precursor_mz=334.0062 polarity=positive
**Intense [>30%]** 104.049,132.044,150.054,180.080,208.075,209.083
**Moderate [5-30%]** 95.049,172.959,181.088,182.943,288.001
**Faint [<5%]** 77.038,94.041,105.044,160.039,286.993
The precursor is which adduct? [M+H]+
MONOISOTOPIC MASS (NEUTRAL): 333.0001
Molecular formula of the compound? C15H12BrNO3
What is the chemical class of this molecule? Benzene and substituted derivatives / Benzophenones
Propose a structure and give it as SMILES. Nc1c(CC(=O)O)cccc1C(=O)c1ccc(Br)cc1
Which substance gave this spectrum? Bromfenac
Which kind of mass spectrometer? Orbitrap ID-X
Which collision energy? NCE 60
